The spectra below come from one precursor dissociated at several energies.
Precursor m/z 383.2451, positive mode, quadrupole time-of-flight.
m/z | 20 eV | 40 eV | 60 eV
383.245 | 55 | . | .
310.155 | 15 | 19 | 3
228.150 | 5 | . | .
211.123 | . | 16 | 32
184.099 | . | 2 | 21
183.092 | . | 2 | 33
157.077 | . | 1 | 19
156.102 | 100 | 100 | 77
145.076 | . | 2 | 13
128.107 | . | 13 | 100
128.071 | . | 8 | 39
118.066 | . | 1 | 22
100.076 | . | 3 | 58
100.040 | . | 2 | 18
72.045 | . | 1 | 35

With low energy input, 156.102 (C8H14NO2+) is the prominent product ion; with high energy input, 128.107 (C7H14NO+) is.
Note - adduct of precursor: [M+H]+. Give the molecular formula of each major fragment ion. 310.155 C18H20N3O2+; 211.123 C14H15N2+; 184.099 C12H12N2+; 183.092 C12H11N2+; 157.077 C10H9N2+; 156.102 C8H14NO2+; 145.076 C9H9N2+; 128.107 C7H14NO+. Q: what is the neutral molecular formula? C22H30N4O2. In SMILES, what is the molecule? CCN(CC)C(=O)CCC(=O)N1CCCCC1c1nc(-c2ccccc2)c[nH]1.
